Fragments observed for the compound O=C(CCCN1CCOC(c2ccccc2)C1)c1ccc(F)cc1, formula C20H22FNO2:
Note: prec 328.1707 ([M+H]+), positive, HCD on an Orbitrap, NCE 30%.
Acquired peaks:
328.169; 8% = C20H23FNO2+ | 204.102; 2% = C12H14NO2+ | 165.071; 100% = C10H10FO+ | 136.039; 7% | 123.024; 10% = C7H4FO+
